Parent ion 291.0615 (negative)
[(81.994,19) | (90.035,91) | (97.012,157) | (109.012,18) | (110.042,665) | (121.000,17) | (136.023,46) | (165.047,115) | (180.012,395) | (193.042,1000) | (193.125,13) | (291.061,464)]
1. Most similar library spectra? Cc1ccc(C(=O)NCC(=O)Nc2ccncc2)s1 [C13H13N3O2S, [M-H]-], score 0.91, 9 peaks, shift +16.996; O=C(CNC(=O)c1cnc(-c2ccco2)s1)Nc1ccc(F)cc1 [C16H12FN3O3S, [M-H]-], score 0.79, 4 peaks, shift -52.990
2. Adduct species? [M-H]-
3. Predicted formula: C14H13FN2O2S
4. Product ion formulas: 193.042 C9H6FN2O2-; 180.012 C8H6NO2S-; 165.047 C8H6FN2O-; 136.023 C7H6NS-; 110.042 C6H5FN-; 97.012 C5H5S-; 90.035 C6H4N-
5. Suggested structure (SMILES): Cc1ccc(C(=O)NCC(=O)Nc2cccc(F)c2)s1
6. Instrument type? Bruker timsTOF Pro 2
7. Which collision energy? 20/40/60 eV combined
8. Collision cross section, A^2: 169.8
